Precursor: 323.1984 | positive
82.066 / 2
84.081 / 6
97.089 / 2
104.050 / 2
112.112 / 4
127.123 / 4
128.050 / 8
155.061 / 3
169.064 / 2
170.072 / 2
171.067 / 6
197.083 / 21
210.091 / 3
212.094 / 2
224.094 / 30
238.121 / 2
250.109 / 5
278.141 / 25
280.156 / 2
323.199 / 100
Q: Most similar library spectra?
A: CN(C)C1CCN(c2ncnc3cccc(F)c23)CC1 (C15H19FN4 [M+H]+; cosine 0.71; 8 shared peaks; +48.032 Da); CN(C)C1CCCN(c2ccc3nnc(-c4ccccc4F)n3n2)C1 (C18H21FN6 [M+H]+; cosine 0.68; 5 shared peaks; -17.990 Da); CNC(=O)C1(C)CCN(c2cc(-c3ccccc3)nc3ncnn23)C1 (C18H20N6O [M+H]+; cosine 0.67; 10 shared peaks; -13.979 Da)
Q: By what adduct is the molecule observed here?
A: [M+H]+
Q: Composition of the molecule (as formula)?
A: C18H22N6
Q: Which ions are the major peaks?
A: 278.141 C16H16N5+, 224.094 C12H10N5+, 197.083 C11H9N4+
Q: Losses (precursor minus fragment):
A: C2H7N (dimethylamine or ethylamine) to 278.141
Q: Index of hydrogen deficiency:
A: 11
Q: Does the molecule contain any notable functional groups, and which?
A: tertiary amine, benzene ring, pyrrolidine, pyrimidine
Q: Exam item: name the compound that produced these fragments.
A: dimethyl[(1-{5-phenyl-[1,2,4]triazolo[1,5-a]pyrimidin-7-yl}pyrrolidin-2-yl)methyl]amine
Q: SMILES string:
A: N1(c2cc(-c3ccccc3)nc3ncnn23)CCCC1CN(C)C
Q: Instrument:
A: Bruker timsTOF Pro 2
Q: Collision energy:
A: stepped 20/40/60 eV
Q: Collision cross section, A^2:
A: 175.4
